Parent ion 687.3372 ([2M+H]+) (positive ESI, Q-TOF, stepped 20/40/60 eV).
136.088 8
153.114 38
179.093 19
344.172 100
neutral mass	343.1644
formula	C17H21N5O3
fragments	344.172 C17H22N5O3+, 179.093 C8H11N4O+, 153.114 C7H13N4+
smiles	O=C(NCc1nnc2n1CCCC2)NCC1COc2ccccc2O1
